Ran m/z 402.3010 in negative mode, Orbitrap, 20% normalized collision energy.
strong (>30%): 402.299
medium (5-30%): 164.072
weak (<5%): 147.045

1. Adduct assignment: [M-H]-
2. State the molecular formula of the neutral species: C25H41NO3
3. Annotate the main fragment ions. 164.072 C9H10NO2-
4. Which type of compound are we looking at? Amino acids, peptides, and analogues
5. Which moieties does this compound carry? carboxylic acid, amide, benzene ring, long alkyl chain
6. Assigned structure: CC(C)CCCCCCCCCCCCC(=O)NC(Cc1ccccc1)C(=O)O
7. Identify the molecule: 2-(14-methylpentadecanoylamino)-3-phenylpropanoic acid
